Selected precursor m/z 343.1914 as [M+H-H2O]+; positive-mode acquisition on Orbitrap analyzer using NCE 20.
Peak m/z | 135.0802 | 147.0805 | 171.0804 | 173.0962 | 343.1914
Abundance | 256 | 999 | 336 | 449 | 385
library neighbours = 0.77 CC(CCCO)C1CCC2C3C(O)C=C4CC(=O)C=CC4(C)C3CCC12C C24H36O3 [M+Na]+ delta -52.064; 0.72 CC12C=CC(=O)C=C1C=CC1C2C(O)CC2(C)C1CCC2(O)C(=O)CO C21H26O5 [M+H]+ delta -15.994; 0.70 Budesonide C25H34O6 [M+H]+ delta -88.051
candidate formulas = C18H29FO6 (-0.4 ppm), C22H24N4O (-0.9 ppm), C21H28O5 (+2.8 ppm), C9H23F3N10O2 (-3.0 ppm), C19H30F2O2S (+3.4 ppm); 25 CHNOPSFCl formulas within 5 ppm
formula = C21H28O5
fragments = 173.0962 C12H13O+; 171.0804 C12H11O+; 147.0805 C10H11O+; 135.0802 C9H11O+
class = Hydroxysteroids
smiles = C1C(O)C2C(CCC3=CC(=O)C=CC32C)C2CCC(O)(C(=O)CO)C12C
name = prednisolone
